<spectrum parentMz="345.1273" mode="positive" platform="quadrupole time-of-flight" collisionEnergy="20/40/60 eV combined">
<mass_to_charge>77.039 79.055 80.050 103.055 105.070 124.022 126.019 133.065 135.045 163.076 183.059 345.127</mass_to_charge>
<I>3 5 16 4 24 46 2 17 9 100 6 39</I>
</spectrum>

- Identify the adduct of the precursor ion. [M+H]+
- Chemical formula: C18H20N2O3S
- Any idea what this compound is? N-[2-(1,3-dioxaindan-5-yl)propan-2-yl]-2-{[(pyridin-4-yl)methyl]sulfanyl}acetamide
- Structure, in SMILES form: CC(C)(NC(=O)CSCc1ccncc1)c1ccc2c(c1)OCO2
